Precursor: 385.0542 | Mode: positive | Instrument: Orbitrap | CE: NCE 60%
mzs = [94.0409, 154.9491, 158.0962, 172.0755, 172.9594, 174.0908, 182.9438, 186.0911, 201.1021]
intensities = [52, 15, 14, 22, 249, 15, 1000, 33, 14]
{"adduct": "[M+H]+", "neutral_mass": "384.0473", "precursor_ion": "C19H18BrN2O2+", "fragments": "186.0911 C12H12NO+; 182.9438 C7H4BrO+; 94.0409 C6H6O+", "formula": "C19H17BrN2O2", "rdbe": "12", "class": "Benzenoids > Benzene and substituted derivatives", "groups": "amide, lactam, benzene ring, pyrrolidine, aryl bromide", "smiles": "CN1C(=O)C2(CCN(C(=O)c3cccc(Br)c3)C2)c2ccccc21"}
